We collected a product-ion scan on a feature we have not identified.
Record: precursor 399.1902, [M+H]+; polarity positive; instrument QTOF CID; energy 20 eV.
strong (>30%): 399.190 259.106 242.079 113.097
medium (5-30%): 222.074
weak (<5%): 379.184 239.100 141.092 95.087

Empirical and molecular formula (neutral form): C20H25F3N2O3. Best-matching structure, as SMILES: CCC1(C(=O)NC2CC(=O)N(Cc3ccccc3C(F)(F)F)C2)CCOCC1. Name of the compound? 4-ethyl-N-(5-oxo-1-{[2-(trifluoromethyl)phenyl]methyl}pyrrolidin-3-yl)oxane-4-carboxamide.
